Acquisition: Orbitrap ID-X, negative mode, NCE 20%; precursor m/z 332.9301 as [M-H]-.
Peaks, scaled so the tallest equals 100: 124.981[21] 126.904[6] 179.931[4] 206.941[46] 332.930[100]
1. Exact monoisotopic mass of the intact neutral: 333.9385
2. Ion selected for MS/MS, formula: C8H6IN4OS-
3. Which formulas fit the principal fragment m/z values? 206.941 C4H4IN2-; 126.904 I-; 124.981 C4HN2OS-
4. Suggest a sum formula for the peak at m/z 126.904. I-
5. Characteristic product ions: 126.904 = iodide
6. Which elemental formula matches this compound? C8H7IN4OS
7. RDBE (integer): 7
8. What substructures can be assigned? amide, pyrazole, thiazole
9. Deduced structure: Cn1ncc(I)c1C(=O)Nc1nccs1
